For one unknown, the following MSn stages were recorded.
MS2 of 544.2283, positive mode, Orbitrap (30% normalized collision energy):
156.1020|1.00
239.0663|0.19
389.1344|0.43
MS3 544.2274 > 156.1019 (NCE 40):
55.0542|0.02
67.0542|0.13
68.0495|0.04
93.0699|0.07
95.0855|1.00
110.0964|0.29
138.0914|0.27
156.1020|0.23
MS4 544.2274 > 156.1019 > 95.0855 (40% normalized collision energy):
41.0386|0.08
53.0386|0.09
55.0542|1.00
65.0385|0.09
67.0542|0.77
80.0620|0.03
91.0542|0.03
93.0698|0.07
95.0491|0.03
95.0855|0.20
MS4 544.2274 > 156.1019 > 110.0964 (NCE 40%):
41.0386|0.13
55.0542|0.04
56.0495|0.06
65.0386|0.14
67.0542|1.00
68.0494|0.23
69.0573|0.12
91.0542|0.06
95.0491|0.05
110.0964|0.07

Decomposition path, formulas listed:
C28H32F6NO3+ -(C20H18F6O)-> C8H14NO2+ -(CH3NO2)-> C7H11+
C28H32F6NO3+ -(C20H18F6O)-> C8H14NO2+ -(CH2O2)-> C7H12N+
{"adduct": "[M+H]+", "formula": "C28H31F6NO3", "smiles": "CC(c1ccc2ccc(OC3CCC(C(F)(F)F)CC3)c(C(F)(F)F)c2c1)N1C2CCC1CC(C(=O)O)C2", "name": "Autotaxin modulator 1"}
